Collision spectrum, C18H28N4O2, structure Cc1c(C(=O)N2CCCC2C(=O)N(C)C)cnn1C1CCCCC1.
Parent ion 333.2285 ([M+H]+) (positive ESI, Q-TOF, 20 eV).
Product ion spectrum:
# intense (30-100%)
191.119 [C11H15N2O+], 288.171 [C16H22N3O2+]
# moderate (5-30%)
260.176 [C15H22N3O+], 333.229 [C18H29N4O2+]
# faint (0-5%)
178.099 [C9H12N3O+], 206.093 [C10H12N3O2+], 109.039 [C5H5N2O+]
CCS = 188.0
